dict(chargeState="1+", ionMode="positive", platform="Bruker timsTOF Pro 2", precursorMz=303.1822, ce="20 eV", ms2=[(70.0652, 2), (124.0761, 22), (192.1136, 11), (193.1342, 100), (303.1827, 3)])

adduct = [M+H]+
formula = C16H22N4O2
smiles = CC(C)c1cnc(CN2CCCC2c2noc(C3CC3)n2)o1
